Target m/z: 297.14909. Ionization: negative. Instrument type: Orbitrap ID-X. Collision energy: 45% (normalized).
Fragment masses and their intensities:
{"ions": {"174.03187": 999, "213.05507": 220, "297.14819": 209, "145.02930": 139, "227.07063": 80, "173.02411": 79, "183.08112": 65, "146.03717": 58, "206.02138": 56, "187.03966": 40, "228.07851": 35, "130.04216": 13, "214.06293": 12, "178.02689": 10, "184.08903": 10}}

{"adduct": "[M-H]-", "formula": "C19H22O3", "class": "Prenol lipids / Terpene lactones", "smiles": "CC(C)=CCCC(C)=CCc1c(O)ccc2ccc(=O)oc12", "name": "8-geranylumbelliferone", "main_family": "Rutaceae"}
